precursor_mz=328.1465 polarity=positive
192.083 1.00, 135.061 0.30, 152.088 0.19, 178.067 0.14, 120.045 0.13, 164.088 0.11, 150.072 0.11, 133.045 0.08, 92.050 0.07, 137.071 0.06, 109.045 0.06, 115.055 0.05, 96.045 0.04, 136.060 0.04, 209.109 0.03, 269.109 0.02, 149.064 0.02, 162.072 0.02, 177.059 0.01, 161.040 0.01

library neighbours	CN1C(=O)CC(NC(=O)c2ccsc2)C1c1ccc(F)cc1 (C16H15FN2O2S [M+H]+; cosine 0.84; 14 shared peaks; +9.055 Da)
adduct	[M+H]+
formula	C18H18FN3O2
fragments	192.083 C11H11FNO+, 178.067 C10H9FNO+, 164.088 C10H11FN+, 152.088 C9H11FN+, 150.072 C9H9FN+, 135.061 C9H8F+, 133.045 C9H6F+, 120.045 C7H6NO+
diagnostic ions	109.045 = fluorobenzyl
groups	amide; lactam; benzene ring; pyridine; aryl fluoride
name	N-[2-(4-fluorophenyl)-1-methyl-5-oxopyrrolidin-3-yl]-2-(pyridin-3-yl)acetamide
smiles	c1cc(C2C(NC(=O)Cc3cccnc3)CC(=O)N2C)ccc1F
instrument	Bruker timsTOF Pro 2
collision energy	40 eV
ccs	182.3
